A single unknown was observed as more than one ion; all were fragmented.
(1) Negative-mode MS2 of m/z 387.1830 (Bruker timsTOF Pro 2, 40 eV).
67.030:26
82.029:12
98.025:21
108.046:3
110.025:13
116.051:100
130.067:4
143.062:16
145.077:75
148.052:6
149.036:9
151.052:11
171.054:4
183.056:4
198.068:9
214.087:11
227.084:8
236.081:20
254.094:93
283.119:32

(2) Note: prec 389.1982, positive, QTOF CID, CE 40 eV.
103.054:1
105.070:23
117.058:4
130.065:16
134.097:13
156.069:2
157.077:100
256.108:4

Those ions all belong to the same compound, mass 388.1903 from 387.1830 as [M-H]-; 388.1909 from 389.1982 as [M+H]+.
{"formula": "C23H24N4O2", "fragments": "from the [M-H]- precursor, 283.119 C15H15N4O2-; 254.094 C14H12N3O2-; 145.077 C9H9N2-; 116.051 C8H6N-; 67.030 C3H3N2-", "smiles": "O=C(NCc1ccccc1-n1cccn1)C1CC(=O)N(CCc2ccccc2)C1"}
